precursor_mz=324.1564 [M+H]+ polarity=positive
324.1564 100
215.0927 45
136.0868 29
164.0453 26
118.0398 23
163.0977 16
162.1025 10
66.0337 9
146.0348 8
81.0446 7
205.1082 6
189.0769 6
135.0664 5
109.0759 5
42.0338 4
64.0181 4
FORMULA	C16H17N7O
FRAGMENTS	215.0927 C11H11N4O+, 136.0868 C7H10N3+, 118.0398 C6H4N3+
SMILES	Cc1cncnc1N1CCN(C(=O)c2ccc3nccn3n2)CC1
INSTRUMENT	Orbitrap ID-X, MSn scans merged into one pseudo-MS2
COLLISION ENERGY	merged NCE 20/40/45/60
